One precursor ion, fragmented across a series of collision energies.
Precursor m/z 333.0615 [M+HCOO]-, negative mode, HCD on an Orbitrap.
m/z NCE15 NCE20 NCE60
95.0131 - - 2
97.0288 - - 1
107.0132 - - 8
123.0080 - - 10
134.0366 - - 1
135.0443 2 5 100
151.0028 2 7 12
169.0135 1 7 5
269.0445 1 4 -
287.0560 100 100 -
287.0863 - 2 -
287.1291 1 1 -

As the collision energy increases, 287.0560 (C15H11O6-) gives way to 135.0443 (C8H7O2-) as the dominant ion.
1. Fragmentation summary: 287.0560 C15H11O6-; 151.0028 C7H3O4-; 135.0443 C8H7O2-
2. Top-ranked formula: C15H12O6
3. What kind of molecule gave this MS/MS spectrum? Flavonoids
4. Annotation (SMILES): O=C1CC(c2ccc(O)c(O)c2)Oc2c1ccc(O)c2O
5. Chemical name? Isookanin
6. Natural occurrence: Acacia papyrocarpa, Acacia melanoxylon and others
